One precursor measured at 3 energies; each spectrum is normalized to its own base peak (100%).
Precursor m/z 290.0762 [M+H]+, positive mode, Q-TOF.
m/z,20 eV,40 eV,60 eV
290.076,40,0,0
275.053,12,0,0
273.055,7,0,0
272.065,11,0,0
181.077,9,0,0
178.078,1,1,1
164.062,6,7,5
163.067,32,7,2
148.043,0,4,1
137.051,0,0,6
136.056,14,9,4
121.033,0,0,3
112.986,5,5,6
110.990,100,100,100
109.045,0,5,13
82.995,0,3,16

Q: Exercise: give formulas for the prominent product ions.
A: 275.053 C13H10FN3OS+; 272.065 C14H11FN3S+; 136.056 C8H7FN+; 109.045 C7H6F+; 82.995 C4H3S+
Q: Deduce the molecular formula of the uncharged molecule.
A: C14H12FN3OS
Q: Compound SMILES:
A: o1nc(CNc2ccc(F)cc2C)nc1-c1cccs1
